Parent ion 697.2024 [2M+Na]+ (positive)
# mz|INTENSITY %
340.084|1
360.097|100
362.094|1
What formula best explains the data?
C16H17F2N3OS
Sum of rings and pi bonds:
9
Instrument:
Bruker timsTOF Pro 2
Collision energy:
40 eV
Collision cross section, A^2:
244.6
